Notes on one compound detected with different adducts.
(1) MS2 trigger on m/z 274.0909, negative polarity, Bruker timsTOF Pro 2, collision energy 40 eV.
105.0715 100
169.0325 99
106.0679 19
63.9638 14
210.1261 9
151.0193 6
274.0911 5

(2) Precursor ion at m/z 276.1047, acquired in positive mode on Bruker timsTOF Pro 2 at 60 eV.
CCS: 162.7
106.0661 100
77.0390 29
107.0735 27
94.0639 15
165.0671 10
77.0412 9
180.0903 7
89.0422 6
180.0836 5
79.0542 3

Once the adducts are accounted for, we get 275.0982 from 274.0909 as [M-H]-; 275.0974 from 276.1047 as [M+H]+.
What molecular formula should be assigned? C15H17NO2S
What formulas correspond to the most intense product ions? from the [M+H]+ precursor, 107.0735 C7H9N+, 106.0661 C7H8N+, 94.0639 C6H8N+, 79.0542 C6H7+, 77.0390 C6H5+
Deduced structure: Cc1ccc(S(=O)(=O)Nc2ccccc2C)c(C)c1
Which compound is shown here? 2,4-dimethyl-N-(2-methylphenyl)benzene-1-sulfonamide
